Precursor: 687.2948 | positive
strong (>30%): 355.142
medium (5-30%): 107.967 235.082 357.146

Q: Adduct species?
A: [2M+Na]+
Q: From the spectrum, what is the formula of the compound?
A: C21H20N2O2
Q: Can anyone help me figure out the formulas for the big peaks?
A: 355.142 C21H20N2NaO2+
Q: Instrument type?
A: Bruker timsTOF Pro 2
Q: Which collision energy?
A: 60 eV
Q: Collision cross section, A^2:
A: 245.5
